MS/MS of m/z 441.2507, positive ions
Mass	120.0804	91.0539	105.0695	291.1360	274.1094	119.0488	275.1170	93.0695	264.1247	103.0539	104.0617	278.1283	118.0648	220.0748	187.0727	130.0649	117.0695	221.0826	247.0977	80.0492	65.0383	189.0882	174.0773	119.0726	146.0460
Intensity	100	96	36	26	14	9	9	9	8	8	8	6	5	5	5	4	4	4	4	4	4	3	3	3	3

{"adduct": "[M+H]+", "neutral_mass": "440.2437", "formula": "C25H28N8", "fragments": "120.0804 C8H10N+; 105.0695 C8H9+; 91.0539 C7H7+", "diagnostic_ions": "91.0539 = benzyl/tropylium", "rdbe": "16", "smiles": "NCc1cccc(CNc2ncnc3c(N4CCN(Cc5ccccc5)CC4)ncnc23)c1", "instrument": "Orbitrap ID-X", "collision_energy": "NCE 60"}
